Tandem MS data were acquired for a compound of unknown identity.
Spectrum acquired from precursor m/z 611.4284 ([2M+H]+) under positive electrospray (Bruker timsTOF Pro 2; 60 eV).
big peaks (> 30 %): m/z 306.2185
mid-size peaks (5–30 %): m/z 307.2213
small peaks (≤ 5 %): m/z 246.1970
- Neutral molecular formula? C17H27N3O2
- Compound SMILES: C(CC1CCCCC1)c1nnc2n1CCC(C(=O)OC)CC2
- Any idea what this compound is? methyl 3-(2-cyclohexylethyl)-5H,6H,7H,8H,9H-[1,2,4]triazolo[4,3-a]azepine-7-carboxylate
